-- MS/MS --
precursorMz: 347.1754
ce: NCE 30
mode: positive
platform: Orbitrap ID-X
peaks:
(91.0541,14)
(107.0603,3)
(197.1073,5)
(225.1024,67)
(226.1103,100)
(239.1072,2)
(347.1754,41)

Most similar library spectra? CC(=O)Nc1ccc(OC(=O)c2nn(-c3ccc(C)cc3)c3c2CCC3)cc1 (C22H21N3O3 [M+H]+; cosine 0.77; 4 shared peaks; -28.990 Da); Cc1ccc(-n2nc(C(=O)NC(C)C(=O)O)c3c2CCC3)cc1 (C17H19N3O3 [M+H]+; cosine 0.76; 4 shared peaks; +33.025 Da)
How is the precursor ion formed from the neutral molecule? [M+H]+
Candidate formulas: C22H22N2O2 (0.0 ppm), C13H28ClFN2O5 (+3.0 ppm), C10H25F2N6O3P (-3.6 ppm), C11H25ClF2N6O2 (-4.1 ppm), C20H27O3P (-4.8 ppm); 25 CHNOPSFCl formulas within 5 ppm
Give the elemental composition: C22H22N2O2
Elemental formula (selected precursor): C22H23N2O2+
Interpreted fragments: 226.1103 C14H14N2O+; 225.1024 C14H13N2O+; 197.1073 C13H13N2+; 107.0603 C6H7N2+; 91.0541 C7H7+
Connectivity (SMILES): c1cc(C(=O)NCc2cccnc2)ccc1COc1ccc(C)c(C)c1
Name: 4-[(3,4-dimethylphenoxy)methyl]-N-(pyridin-3-ylmethyl)benzamide
